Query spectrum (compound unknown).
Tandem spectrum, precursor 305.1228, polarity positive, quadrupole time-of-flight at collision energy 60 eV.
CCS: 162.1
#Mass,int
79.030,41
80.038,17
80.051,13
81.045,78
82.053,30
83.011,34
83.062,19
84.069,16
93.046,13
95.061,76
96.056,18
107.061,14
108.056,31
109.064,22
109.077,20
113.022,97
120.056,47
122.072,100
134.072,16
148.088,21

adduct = [M+H]+
formula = C12H15F3N4O2
smiles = O=C(COCC(F)(F)F)N1CCN(c2cnccn2)CC1
name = 1-[4-(pyrazin-2-yl)piperazin-1-yl]-2-(2,2,2-trifluoroethoxy)ethan-1-one
